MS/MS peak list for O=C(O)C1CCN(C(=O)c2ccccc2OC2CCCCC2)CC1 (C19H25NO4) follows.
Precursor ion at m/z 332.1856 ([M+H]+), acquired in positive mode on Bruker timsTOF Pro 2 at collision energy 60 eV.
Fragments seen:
BIG PEAKS, above 30% of base peak: 121.029 [C7H5O2+] | MID-SIZE PEAKS, 5-30%: 93.034 [C6H5O+],112.077 [C6H10NO+],84.081 [C5H10N+],130.087 [C6H12NO2+] | SMALL PEAKS, below 5%: 94.066 [C6H8N+]
